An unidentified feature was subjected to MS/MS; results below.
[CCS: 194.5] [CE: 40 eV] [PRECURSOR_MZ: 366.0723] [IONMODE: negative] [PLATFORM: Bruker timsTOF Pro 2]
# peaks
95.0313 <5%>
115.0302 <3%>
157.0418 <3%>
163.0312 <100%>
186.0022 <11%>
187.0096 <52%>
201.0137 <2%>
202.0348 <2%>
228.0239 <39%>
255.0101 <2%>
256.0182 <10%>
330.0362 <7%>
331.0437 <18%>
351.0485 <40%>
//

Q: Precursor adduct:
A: [M-H]-
Q: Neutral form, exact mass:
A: 367.0791
Q: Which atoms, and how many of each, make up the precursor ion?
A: C19H13FN3O2S-
Q: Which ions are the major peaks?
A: 351.0485 C18H10FN3O2S-; 228.0239 C11H6N3OS-; 187.0096 C10H5NOS-
Q: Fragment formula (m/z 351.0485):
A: C18H10FN3O2S-
Q: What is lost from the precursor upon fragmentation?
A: CH3 (a methyl radical) to 351.0485
Q: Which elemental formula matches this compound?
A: C19H14FN3O2S
Q: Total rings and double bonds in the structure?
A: 14
Q: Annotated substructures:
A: amide, methoxy, nitrile, benzene ring, thiazole, aryl fluoride
Q: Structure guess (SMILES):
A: COc1ccc(-c2csc(NC(=O)c3ccccc3F)n2)cc1CC#N
Q: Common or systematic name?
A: N-{4-[3-(cyanomethyl)-4-methoxyphenyl]-1,3-thiazol-2-yl}-2-fluorobenzamide
